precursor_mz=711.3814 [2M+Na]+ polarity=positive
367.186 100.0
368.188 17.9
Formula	C17H24N6O2
Instrument	Bruker timsTOF Pro 2
Collision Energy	60 eV
Ccs	250.9
